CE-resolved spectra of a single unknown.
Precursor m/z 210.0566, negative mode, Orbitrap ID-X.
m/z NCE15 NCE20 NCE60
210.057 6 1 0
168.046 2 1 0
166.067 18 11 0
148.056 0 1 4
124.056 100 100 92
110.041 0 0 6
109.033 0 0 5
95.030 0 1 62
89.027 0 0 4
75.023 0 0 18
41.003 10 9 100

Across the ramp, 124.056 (C7H7FN-) is the base peak at the low end and 41.003 (C2HO-) at the high end.
- Precursor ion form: [M-H]-
- From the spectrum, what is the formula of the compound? C10H10FNO3
- SMILES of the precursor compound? N(C)(C(C)=O)c1c(F)cccc1C(=O)O
